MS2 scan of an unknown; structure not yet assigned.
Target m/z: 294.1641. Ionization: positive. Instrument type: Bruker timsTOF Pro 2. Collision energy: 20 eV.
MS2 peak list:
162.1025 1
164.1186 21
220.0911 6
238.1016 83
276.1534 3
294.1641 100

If [M+H]+ is correct, the neutral compound is 294.1641 - 1.0073 = 293.1568 Da.
18 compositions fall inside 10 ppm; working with C15H23N3OS (+2.2 ppm; RDBE 6).
Fragment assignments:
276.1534 C15H22N3S+, loss of water (H2O)
238.1016 C11H16N3OS+, loss of butene (C4H8)
220.0911 C11H14N3S+, loss of C4H10O
164.1186 C9H14N3+, loss of C6H10OS
Best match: 2-(tert-butylsulfanyl)-N-[2-(pyrrolidin-1-yl)pyridin-3-yl]acetamide (C15H23N3OS), SMILES CC(C)(C)SCC(=O)Nc1cccnc1N1CCCC1
